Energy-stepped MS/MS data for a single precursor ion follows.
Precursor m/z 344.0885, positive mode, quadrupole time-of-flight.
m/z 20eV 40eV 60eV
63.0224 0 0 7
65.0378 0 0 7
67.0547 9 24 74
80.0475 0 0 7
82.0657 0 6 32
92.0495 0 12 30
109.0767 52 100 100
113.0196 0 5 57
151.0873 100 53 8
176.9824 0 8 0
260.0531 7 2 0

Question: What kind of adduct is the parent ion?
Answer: [M+H]+
Question: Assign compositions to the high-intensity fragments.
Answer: 113.0196 C6H3F2+, 82.0657 C5H8N+, 67.0547 C5H7+
Question: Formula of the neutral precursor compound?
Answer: C14H15F2N3O3S
Question: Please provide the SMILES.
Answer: c1(C2(NS(=O)(=O)c3cc(F)ccc3F)CCCC2)noc(C)n1
